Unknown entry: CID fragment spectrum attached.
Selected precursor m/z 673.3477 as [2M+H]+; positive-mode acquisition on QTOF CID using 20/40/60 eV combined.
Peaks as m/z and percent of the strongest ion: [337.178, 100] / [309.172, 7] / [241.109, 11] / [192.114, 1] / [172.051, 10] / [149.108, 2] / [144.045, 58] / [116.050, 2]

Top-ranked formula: C18H20N6O. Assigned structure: Cc1n[nH]c(C)c1C1CCCN1C(=O)c1ccc(-n2ccnn2)cc1.
